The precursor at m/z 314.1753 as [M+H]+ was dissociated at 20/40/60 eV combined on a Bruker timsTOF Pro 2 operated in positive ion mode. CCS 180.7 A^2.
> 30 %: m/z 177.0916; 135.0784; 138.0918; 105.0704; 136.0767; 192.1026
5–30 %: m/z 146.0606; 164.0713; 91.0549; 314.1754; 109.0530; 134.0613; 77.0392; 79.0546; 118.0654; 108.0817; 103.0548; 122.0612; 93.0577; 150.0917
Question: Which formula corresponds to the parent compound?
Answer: C19H23NO3
Question: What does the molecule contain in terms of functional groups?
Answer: amide; phenol; benzene ring
Question: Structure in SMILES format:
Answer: CCc1cc(O)ccc1NC(=O)CCOc1ccc(C)cc1C
